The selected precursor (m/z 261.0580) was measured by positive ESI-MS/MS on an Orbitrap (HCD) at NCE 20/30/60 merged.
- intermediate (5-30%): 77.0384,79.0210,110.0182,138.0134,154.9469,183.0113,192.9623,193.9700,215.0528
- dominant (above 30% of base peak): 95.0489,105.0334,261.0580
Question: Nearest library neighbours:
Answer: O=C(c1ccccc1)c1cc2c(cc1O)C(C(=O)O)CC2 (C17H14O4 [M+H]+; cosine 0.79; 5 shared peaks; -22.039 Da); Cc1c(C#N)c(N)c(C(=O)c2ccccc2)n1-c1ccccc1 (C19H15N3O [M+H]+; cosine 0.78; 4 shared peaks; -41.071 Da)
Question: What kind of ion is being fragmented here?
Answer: [M+H]+
Question: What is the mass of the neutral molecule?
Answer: 260.0507
Question: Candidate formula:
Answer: C14H12O3S
Question: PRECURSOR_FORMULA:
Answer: C14H13O3S+
Question: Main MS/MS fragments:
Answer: 215.0528 C13H11OS+, 183.0113 C8H7O3S+, 138.0134 C7H6OS+, 105.0334 C7H5O+, 77.0384 C6H5+
Question: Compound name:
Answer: tiaprofenic acid
Question: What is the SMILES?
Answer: OC(=O)C(C)c1ccc(C(=O)c2ccccc2)s1
